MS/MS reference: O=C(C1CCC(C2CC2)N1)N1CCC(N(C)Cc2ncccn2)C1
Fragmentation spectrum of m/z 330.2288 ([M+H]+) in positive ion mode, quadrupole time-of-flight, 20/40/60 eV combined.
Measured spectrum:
≤ 5 %: 67.0548 68.0502 70.0658 81.0456 82.0655 122.0716 148.0873 207.1495 221.1405 | 5–30 %: 77.0392 91.0549 93.0704 108.0813 124.0873 165.1139 | > 30 %: 110.0968 193.1451 330.2292
CCS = 183.9
